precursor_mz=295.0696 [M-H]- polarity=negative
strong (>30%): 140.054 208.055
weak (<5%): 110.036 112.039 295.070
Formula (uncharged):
C12H16N4OS2
Which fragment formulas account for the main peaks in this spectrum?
140.054 C7H10NS-
Structural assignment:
CCc1nnc(NC(=O)N(C)Cc2ccc(C)s2)s1
Instrument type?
Bruker timsTOF Pro 2
Collision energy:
40 eV
Collision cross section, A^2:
250.8
